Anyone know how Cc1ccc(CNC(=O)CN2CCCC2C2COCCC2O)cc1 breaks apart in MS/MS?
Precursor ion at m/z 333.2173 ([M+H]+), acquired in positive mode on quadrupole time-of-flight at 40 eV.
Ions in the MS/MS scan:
picco 84.0811: 100 C5H10N+
picco 105.0708: 67 C8H9+
picco 231.1502: 28 C14H19N2O+
picco 166.1239: 24 C10H16NO+
picco 82.0658: 14 C5H8N+
picco 184.1338: 8 C10H18NO2+
picco 136.1124: 6 C9H14N+
picco 79.0548: 4 C6H7+
picco 81.0703: 4 C6H9+
picco 333.2167: 3 C19H29N2O3+
picco 103.0540: 3 C8H7+
picco 96.0819: 3 C6H10N+
picco 315.2083: 2 C19H27N2O2+
picco 110.0969: 2 C7H12N+
CCS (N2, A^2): 184.1
